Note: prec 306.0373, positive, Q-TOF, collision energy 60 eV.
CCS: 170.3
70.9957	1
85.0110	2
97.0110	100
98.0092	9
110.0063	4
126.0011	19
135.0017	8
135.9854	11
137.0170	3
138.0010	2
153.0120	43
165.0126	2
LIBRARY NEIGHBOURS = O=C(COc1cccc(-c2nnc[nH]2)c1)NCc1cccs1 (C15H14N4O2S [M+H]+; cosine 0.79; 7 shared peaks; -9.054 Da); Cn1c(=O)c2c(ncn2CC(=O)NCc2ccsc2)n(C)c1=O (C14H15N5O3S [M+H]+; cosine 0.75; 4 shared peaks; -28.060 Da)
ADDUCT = [M+H]+
NEUTRAL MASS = 305.0293
CANDIDATE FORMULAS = C13H8F5NS (+0.9 ppm), C13H11N3O2S2 (+2.5 ppm), C10H7ClF3N5O (+3.0 ppm), C11H13FNO4PS (+4.4 ppm), C13H5F6NO (+8.2 ppm); 66 CHNOPSFCl formulas within 10 ppm
FORMULA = C13H11N3O2S2
PRECURSOR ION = C13H12N3O2S2+
FRAGMENTS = 153.0120 C6H5N2OS+; 135.9854 C6H2NOS+; 135.0017 C6H3N2S+; 110.0063 C5H4NS+; 97.0110 C5H5S+
RDBE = 10
SMILES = O=C(Cn1cnc2ccsc2c1=O)NCc1cccs1
